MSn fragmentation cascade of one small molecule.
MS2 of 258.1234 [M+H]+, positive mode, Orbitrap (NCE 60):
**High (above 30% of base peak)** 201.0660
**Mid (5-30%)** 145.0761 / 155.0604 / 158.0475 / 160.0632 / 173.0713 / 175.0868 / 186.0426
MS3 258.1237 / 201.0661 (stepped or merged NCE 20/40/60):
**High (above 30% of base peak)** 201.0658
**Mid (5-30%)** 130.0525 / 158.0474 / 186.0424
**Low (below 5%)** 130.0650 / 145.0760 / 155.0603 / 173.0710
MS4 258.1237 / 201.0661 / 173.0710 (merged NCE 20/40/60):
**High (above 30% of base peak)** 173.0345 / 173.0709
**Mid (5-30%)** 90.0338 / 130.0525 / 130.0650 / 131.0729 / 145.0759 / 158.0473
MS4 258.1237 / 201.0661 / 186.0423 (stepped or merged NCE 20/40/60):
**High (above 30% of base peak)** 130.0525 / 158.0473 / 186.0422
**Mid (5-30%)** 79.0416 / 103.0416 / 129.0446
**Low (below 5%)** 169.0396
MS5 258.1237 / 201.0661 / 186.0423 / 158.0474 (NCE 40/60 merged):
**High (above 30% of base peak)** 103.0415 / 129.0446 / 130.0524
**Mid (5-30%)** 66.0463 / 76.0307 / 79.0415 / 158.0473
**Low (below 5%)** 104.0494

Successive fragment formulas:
C14H16N3O2+, minus C3H7N gives C11H9N2O2+, minus CO gives C10H9N2O+
C14H16N3O2+, minus C3H7N gives C11H9N2O2+, minus CH3 gives C10H6N2O2+, minus CO gives C9H6N2O+
Identify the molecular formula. C14H15N3O2. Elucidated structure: Cn1c(=O)ccc2ccc(NC(=O)NC3CC3)cc21.
